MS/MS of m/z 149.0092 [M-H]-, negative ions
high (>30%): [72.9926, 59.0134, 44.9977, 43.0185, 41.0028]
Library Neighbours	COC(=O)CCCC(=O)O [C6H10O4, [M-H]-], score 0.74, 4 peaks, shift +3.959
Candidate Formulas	C4H6O6 (+0.3 ppm)
Formula	C4H6O6
Precursor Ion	C4H5O6-
Fragments	72.9926 C2HO3-; 59.0134 C2H3O2-; 44.9977 CHO2-; 43.0185 C2H3O-; 41.0028 C2HO-
Np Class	Fatty acids > Fatty Acids and Conjugates > Hydroxy fatty acids
Smiles	O=C(O)C(O)C(O)C(=O)O
Name	Tartaric acid
Reported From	Punica granatum, Vitis vinifera, Tamarindus indica, Phaseolus vulgaris and others
Instrument	Orbitrap ID-X
Collision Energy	NCE 60
